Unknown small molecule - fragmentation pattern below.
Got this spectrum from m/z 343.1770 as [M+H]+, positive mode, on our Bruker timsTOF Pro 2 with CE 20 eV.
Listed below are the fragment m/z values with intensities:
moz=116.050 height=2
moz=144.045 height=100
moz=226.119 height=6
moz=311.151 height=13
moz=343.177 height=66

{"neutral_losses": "CH4O (methanol) to 311.151", "formula": "C18H22N4O3", "groups": "amide; methoxy; urea; benzene ring; indole; piperidine", "smiles": "COCCN1C(=O)NC2CN(C(=O)c3cccc4cc[nH]c34)CCC21", "name": "(3aR,7aS)-5-(1H-indole-7-carbonyl)-1-(2-methoxyethyl)-octahydro-1H-imidazo[4,5-c]pyridin-2-one"}
